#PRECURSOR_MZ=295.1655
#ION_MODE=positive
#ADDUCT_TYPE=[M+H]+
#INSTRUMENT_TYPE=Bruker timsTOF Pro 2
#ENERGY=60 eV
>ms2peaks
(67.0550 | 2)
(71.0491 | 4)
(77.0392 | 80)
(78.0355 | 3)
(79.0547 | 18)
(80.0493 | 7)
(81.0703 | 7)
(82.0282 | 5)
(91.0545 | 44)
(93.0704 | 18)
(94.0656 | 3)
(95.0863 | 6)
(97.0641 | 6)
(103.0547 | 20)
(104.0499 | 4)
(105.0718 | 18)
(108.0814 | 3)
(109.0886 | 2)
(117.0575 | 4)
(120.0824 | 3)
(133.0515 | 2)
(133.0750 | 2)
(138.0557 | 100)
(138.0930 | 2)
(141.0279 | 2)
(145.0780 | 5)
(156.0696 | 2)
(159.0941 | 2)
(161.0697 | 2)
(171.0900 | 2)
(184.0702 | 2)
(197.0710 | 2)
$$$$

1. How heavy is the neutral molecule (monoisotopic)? 294.1580
2. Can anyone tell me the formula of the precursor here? C15H23N2O4+
3. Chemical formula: C15H22N2O4
4. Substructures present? amide, alcohol
5. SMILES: CCCc1cc(C(=O)NC2CC(O)C23CCOCC3)no1
6. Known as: N-[(1R,3R)-3-hydroxy-7-oxaspiro[3.5]nonan-1-yl]-5-propyl-1,2-oxazole-3-carboxamide
